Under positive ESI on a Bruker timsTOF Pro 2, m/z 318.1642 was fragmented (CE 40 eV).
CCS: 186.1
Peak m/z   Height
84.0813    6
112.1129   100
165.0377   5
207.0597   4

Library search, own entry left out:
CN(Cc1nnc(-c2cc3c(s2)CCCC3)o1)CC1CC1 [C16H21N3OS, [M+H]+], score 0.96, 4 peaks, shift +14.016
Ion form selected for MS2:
[M+H]+
Neutral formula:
C17H23N3OS
Write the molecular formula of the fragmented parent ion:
C17H24N3OS+
Annotated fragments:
207.0597 C10H11N2OS+, 112.1129 C7H14N+, 84.0813 C5H10N+
Anyone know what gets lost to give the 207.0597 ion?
C7H13N
Any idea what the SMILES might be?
CCN(Cc1nnc(-c2cc3c(s2)CCCC3)o1)CC1CC1
Identity:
(cyclopropylmethyl)(ethyl){[5-(4,5,6,7-tetrahydro-1-benzothiophen-2-yl)-1,3,4-oxadiazol-2-yl]methyl}amine
